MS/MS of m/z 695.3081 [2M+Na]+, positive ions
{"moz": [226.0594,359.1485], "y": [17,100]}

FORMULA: C19H20N4O2
FRAGMENTS: 359.1485 C19H20N4NaO2+, 226.0594 C10H9N3NaO2+
RDBE: 12
GROUPS: nitrile, urea, benzene ring, pyridine
SMILES: N#CCCCOc1cccnc1NC(=O)N1CCc2ccccc2C1
INSTRUMENT: Bruker timsTOF Pro 2
COLLISION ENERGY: stepped 20/40/60 eV
CCS: 263.3
